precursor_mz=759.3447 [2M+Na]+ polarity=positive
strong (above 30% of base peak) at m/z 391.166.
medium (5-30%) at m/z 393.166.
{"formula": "C18H28N2O4S", "fragments": "391.166 C18H28N2NaO4S+", "instrument": "Bruker timsTOF Pro 2", "collision_energy": "40 eV", "ccs": "282.5"}
